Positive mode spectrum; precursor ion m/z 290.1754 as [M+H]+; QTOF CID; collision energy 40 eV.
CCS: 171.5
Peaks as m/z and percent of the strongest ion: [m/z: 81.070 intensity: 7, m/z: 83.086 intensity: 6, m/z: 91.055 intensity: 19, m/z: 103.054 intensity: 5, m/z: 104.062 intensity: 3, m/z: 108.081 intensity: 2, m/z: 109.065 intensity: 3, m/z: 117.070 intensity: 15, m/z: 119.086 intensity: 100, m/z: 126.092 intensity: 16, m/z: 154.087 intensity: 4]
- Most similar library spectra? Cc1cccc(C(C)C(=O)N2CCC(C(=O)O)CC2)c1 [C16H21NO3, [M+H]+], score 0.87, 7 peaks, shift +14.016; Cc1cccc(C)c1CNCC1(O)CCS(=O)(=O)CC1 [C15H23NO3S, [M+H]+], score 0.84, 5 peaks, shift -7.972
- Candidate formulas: C17H23NO3 (+1.1 ppm), C10H23N7OS (-1.2 ppm), C14H24FNO4 (-2.8 ppm), C12H24ClN5O (+4.1 ppm); 11 CHNOPSFCl formulas within 10 ppm
- Formula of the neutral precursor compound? C17H23NO3
- What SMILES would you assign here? Cc1ccccc1C(C)NC(=O)C1CCCC(C(=O)O)C1
